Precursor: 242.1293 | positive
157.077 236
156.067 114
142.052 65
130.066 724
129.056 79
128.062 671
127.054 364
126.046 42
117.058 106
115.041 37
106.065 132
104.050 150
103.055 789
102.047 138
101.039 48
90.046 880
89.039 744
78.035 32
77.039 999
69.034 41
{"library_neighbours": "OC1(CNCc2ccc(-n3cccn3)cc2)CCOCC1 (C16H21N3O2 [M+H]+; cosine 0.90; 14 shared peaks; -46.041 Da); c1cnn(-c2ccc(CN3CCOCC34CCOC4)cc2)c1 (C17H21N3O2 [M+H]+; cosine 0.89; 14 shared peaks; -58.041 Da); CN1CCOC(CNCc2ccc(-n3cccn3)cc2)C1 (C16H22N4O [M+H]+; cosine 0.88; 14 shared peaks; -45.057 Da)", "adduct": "[M+H]+", "formula": "C14H15N3O", "diagnostic_ions": "77.039 = phenyl", "smiles": "c1ccn(-c2ccc(CNC(=O)C3CC3)cc2)n1", "instrument": "Bruker timsTOF Pro 2", "collision_energy": "60 eV", "ccs": "161.8"}
